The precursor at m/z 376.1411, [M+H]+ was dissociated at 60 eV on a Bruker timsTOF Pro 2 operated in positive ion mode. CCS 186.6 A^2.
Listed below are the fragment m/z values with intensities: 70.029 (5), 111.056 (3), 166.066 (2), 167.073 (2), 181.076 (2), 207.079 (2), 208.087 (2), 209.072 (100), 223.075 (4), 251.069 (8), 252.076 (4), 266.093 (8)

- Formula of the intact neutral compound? C20H17N5O3
- 2D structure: COc1cc(C(=O)Nc2nc3ccccc3n2-c2ccccc2OC)ncn1
